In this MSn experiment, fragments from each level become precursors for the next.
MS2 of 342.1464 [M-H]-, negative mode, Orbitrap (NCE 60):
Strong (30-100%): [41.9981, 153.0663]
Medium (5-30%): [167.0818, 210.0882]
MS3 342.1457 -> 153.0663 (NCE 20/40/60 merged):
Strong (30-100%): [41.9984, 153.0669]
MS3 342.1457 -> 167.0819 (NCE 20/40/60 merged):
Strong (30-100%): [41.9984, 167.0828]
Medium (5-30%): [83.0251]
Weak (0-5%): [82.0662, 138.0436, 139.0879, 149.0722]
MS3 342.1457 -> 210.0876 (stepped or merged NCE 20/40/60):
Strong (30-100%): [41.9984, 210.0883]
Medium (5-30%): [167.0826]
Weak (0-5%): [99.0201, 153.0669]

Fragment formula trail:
C18H20N3O4- -(C11H11NO2)-> C7H9N2O2-
C18H20N3O4- -(C10H9NO2)-> C8H11N2O2-
C18H20N3O4- -(C9H8O)-> C9H12N3O3-
Based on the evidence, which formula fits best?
C18H21N3O4
Write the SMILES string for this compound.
C1(=O)N(CC(=O)NC2c3ccccc3CC2O)C(=O)NC12CCCC2
